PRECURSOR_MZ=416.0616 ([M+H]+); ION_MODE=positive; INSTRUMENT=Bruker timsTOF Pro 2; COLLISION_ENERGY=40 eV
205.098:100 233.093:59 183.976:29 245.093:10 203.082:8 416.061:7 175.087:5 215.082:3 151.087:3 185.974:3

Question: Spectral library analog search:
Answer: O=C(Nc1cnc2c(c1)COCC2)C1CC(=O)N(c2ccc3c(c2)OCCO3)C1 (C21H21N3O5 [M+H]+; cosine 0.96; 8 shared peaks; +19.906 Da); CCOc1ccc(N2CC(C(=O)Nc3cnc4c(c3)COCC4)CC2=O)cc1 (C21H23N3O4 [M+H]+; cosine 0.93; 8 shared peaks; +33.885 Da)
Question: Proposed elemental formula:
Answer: C19H18BrN3O3
Question: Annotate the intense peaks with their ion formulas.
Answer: 245.093 C13H13N2O3+; 233.093 C12H13N2O3+; 205.098 C11H13N2O2+; 203.082 C11H11N2O2+; 183.976 C7H7BrN+
Question: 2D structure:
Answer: O=C(Nc1cnc2c(c1)COCC2)C1CC(=O)N(c2cccc(Br)c2)C1
Question: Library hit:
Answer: 1-(3-bromophenyl)-5-oxo-N-{5H,7H,8H-pyrano[4,3-b]pyridin-3-yl}pyrrolidine-3-carboxamide
